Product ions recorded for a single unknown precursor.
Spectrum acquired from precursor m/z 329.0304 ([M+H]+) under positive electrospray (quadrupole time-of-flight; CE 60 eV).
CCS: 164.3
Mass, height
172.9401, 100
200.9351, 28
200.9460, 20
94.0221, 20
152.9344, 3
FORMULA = C13H14BrFN2O2
SMILES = CC1CN(C(=O)c2ccc(F)c(Br)c2)CC1C(N)=O
